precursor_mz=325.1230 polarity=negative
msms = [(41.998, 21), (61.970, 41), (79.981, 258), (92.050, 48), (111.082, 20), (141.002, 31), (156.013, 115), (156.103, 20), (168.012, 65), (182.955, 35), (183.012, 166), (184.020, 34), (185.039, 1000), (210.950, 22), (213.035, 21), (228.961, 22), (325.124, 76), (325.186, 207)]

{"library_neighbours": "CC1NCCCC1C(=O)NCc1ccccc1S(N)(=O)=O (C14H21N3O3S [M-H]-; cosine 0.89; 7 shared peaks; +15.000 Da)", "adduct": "[M-H]-", "formula": "C15H22N2O4S", "fragments": "185.039 C7H9N2O2S-, 183.012 C8H7O3S-, 168.012 C7H6NO2S-, 156.013 C6H6NO2S-, 141.002 C6H5O2S-, 79.981 H2NO2S-, 61.970 NOS-", "instrument": "Orbitrap ID-X", "collision_energy": "NCE 45"}
